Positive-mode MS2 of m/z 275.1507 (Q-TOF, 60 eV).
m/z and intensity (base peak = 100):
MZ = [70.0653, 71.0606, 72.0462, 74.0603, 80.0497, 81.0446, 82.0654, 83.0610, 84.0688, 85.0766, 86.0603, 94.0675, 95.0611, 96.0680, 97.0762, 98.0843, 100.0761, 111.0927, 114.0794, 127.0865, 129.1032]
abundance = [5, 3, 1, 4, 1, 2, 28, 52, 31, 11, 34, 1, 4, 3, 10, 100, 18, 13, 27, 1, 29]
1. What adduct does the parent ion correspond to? [M+H]+
2. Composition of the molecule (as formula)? C14H18N4O2
3. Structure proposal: C1NCCN(Cc2nc(-c3ccccc3)no2)C1CO
